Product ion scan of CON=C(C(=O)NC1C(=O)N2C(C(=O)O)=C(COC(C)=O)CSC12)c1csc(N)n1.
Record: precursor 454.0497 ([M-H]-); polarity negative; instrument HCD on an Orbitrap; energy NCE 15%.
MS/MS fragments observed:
**+++ (over 30%)** 239.0236
**++ (5 to 30%)** 319.0194 316.0496 350.0375 195.0341 [C7H7N4OS-] 110.0064 [C5H4NS-] 394.0271 [C14H12N5O5S2-]
**+ (up to 5%)** 123.9971 [C4H2N3S-]
